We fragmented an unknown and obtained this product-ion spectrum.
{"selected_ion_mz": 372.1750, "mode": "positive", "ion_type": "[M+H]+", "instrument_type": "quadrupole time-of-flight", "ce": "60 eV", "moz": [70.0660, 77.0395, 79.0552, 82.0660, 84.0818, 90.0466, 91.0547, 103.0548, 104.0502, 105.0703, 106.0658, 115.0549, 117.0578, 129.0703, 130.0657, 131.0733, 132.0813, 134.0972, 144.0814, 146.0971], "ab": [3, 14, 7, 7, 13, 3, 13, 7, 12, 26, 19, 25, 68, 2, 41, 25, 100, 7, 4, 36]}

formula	C20H25N3O2S
smiles	O=S(=O)(N1CCc2ccccc2C1)N1CCCC(Nc2ccccc2)C1
